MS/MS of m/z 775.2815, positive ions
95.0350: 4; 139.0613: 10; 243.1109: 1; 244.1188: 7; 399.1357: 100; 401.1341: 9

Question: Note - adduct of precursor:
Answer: [2M+Na]+
Question: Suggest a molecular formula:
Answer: C19H24N2O4S
Question: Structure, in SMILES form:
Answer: Cc1ccc(S(=O)(=O)N(CCC(=O)NCCCO)c2ccccc2)cc1
Question: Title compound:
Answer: N-(3-hydroxypropyl)-3-(N-phenyl-4-methylbenzenesulfonamido)propanamide
Question: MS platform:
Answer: Bruker timsTOF Pro 2
Question: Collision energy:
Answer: stepped 20/40/60 eV
Question: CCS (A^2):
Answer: 275.3
